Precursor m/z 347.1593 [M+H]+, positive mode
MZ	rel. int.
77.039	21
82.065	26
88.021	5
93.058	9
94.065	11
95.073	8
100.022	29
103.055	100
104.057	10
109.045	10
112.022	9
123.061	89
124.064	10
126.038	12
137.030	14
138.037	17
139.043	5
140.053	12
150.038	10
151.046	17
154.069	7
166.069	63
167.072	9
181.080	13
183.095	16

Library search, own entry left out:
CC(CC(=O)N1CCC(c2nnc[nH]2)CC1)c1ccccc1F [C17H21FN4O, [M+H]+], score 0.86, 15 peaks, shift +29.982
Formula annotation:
C19H23FN2OS
Which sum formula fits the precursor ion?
C19H24FN2OS+
Does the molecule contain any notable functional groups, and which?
amide; benzene ring; piperidine; thiazole; aryl fluoride
Putative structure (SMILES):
c1cc(C(C)CC(=O)N2CCC(c3nc(C)cs3)CC2)ccc1F
Instrument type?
Bruker timsTOF Pro 2
CE:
60 eV
CCS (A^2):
172.9
